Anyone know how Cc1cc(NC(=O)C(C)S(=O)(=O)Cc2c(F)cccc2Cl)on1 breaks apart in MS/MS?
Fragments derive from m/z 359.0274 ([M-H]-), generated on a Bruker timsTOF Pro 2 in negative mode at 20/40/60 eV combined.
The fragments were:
strong (>30%): 359.0275 [C14H13ClFN2O4S-] 214.9941 [C9H8ClO2S-] 167.0272
medium (5-30%): 247.0278 196.9827 184.9846 168.9885 [C8H6ClS-] 152.0597 [C7H8N2O2-] 143.0073 [C7H5ClF-] 137.0364
weak (<5%): 151.0499 [C7H7N2O2-] 125.0172
Ion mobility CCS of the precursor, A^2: 179.0
